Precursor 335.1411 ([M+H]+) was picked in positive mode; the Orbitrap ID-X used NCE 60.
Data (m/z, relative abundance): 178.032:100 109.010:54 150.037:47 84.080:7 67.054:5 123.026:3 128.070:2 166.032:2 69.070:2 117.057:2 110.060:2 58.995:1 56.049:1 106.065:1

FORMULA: C17H22N2O3S
SMILES: CCOC(=O)C1CCN(C(=O)c2cc3sc(C)cc3n2C)CC1
